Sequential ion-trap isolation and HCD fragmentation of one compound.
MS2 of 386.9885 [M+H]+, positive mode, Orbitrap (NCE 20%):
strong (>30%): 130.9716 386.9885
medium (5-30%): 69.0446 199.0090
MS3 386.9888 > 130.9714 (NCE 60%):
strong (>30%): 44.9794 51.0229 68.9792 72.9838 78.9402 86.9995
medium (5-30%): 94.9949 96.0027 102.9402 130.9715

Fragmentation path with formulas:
C16H14Cl3N2OS+ -(C11H10Cl2N2O)-> C5H4ClS+
What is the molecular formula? C16H13Cl3N2OS. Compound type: Benzylethers. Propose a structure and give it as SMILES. Clc1ccc(C(Cn2ccnc2)OCc2ccsc2Cl)c(Cl)c1. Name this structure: Tioconazole.
